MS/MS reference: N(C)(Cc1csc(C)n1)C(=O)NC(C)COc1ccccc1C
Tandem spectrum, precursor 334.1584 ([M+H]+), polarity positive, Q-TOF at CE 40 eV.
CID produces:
strong (>30%): 112.022 [C5H6NS+]
medium (5-30%): 143.064 [C6H11N2S+] 70.995
Collision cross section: 177.0
